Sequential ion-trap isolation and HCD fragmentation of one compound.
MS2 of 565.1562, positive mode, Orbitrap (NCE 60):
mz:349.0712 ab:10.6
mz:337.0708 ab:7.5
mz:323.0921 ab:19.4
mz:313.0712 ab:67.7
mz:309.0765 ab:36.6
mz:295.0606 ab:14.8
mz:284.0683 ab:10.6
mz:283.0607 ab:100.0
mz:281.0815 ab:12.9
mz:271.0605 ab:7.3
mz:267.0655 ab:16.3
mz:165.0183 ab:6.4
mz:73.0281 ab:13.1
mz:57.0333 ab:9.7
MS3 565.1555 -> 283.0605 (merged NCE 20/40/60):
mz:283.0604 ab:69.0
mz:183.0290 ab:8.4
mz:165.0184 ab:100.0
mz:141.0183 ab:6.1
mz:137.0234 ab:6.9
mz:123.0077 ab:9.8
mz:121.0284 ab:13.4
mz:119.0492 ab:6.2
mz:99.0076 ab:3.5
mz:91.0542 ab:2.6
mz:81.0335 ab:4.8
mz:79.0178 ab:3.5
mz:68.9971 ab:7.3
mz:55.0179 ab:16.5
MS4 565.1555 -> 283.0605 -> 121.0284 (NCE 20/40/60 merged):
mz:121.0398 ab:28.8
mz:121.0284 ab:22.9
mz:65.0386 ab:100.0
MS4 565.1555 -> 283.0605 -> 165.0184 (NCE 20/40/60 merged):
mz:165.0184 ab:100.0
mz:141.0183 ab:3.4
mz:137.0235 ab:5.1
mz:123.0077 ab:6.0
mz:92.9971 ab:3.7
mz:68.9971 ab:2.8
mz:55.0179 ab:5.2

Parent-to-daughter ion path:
C26H29O14+ -(C10H18O9)-> C16H11O5+
Precursor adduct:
[M+H]+
Deduce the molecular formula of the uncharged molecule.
C26H28O14
Inferred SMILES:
O=c1cc(-c2ccc(O)cc2)oc2cc(O)c(C3OC(CO)C(O)C(O)C3OC3OCC(O)C(O)C3O)c(O)c12
Identity:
Isovitexin 2''-O-arabinoside
